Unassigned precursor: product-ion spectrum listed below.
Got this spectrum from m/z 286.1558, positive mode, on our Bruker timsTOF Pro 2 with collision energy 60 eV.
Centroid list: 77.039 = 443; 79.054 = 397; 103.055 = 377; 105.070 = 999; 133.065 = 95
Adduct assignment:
[M+H]+
What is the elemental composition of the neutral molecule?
C16H19N3O2
Putative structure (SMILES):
Cc1noc(C2CCN(C(=O)c3cccc(C)c3C)C2)n1
Name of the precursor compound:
5-[1-(2,3-dimethylbenzoyl)pyrrolidin-3-yl]-3-methyl-1,2,4-oxadiazole
